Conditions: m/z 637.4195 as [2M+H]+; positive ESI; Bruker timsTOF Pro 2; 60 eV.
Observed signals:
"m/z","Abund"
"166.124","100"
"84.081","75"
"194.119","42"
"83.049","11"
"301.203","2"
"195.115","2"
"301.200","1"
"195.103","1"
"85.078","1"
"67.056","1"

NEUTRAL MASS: 318.2056
FORMULA: C17H26N4O2
FRAGMENTS: 194.119 C11H16NO2+, 166.124 C10H16NO+, 84.081 C5H10N+, 83.049 C5H7O+
SMILES: CCCc1cc(NC(=O)C2CCCCN2C(=O)C2CC2C)n[nH]1
